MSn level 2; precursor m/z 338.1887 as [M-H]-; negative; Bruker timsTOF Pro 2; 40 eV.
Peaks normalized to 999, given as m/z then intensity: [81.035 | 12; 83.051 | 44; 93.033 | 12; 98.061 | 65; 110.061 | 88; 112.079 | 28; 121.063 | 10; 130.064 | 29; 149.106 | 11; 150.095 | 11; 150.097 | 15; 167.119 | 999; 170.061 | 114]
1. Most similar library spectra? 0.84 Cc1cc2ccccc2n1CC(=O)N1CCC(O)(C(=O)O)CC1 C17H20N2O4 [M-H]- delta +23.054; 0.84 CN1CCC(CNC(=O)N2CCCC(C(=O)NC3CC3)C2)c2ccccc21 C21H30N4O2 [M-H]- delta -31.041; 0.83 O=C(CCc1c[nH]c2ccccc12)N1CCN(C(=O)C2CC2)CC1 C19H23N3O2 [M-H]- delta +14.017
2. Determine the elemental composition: C20H25N3O2
3. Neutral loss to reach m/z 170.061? C9H16N2O
4. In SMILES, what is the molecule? Cc1cn(CC(=O)N2CCCC(C(=O)NC3CC3)C2)c2ccccc12
